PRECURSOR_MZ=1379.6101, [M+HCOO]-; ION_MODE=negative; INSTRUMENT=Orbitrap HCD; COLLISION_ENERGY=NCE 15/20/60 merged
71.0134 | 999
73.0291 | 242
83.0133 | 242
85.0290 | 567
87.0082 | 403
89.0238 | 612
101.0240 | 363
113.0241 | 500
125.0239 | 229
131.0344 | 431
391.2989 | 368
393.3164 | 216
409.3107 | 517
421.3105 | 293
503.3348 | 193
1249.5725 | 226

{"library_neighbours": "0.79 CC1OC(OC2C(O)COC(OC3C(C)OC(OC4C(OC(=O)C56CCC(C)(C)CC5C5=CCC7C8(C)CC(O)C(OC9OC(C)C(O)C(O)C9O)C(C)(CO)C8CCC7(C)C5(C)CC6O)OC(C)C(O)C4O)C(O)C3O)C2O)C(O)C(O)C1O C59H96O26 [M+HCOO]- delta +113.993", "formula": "C63H98O30", "diagnostic_ions": "113.0241 = hexuronic-acid or hexose ring fragment", "class": "Triterpenoids", "np_class": "Terpenoids > Triterpenoids", "smiles": "CC1OC2OC3C(OCC(O)C3O)OC(=O)C34CCC(C)(C)CC3C3=CCC5C6(C)CC(O)C(OC7OC(CO)C(O)C(O)C7OC7OCC(OC(=O)CC(C)(O)CC(=O)OC1C(OC1OCC(O)C(O)C1O)C2O)C(O)C7O)C(C)(CO)C6CCC5(C)C3(C)CC4O", "name": "Tubeimoside II", "main_genus": "Bolbostemma"}
